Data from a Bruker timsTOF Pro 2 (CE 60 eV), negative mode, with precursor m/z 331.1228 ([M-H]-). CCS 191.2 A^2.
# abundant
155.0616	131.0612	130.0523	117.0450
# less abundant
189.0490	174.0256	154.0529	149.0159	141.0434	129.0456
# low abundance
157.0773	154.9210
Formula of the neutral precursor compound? C16H20N4O2S. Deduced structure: Cc1ccc(-c2ncccc2NC(=O)NC(C)C(=O)N(C)C)s1.
